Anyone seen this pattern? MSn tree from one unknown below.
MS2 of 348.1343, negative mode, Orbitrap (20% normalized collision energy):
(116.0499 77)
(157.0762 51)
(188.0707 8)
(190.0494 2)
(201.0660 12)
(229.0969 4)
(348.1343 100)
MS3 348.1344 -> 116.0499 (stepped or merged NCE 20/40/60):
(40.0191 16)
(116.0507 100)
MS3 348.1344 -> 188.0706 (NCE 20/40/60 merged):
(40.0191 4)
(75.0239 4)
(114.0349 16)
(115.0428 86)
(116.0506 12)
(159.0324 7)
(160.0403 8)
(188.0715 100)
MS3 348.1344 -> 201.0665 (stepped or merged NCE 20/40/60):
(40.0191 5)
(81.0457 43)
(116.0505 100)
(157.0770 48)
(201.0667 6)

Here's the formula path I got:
C20H18N3O3- -(C12H12N2O3)-> C8H6N-
What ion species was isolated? [M-H]-
Q: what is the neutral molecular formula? C20H19N3O3
Best-matching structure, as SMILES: c1cc(NC(=O)c2cc(C)nn2-c2ccccc2)cc(C(=O)OCC)c1
Any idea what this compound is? ETHYL 3-(3-METHYL-1-PHENYL-1H-PYRAZOLE-5-AMIDO)BENZOATE
